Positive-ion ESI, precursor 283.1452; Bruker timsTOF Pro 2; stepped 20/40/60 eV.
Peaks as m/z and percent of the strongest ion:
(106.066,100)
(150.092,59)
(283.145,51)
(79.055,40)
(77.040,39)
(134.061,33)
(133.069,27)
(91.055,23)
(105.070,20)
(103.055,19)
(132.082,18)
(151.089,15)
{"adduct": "[M+H]+", "formula": "C17H18N2O2", "smiles": "C1CC1c1cc[nH]c1C(=O)NC1(c2ccccc2)COC1"}
